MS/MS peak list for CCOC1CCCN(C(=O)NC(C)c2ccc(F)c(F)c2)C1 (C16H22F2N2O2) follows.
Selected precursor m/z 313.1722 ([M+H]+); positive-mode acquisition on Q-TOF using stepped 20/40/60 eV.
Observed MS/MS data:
major (30-100%): m/z 84.0814 [C5H10N+]	130.1230 [C7H16NO+]	141.0516 [C8H7F2+]	156.1023 [C8H14NO2+]	173.1287 [C8H17N2O2+]
moderate (5-30%): m/z 101.0389 [C8H5+]	127.0869 [C6H11N2O+]	128.0711 [C6H10NO2+]	267.1309 [C14H17F2N2O+]	313.1730 [C16H23F2N2O2+]
minor (0-5%): m/z 112.0761 [C6H10NO+]	112.1122 [C7H14N+]	115.0357 [C6H5F2+]	121.0452 [C8H6F+]
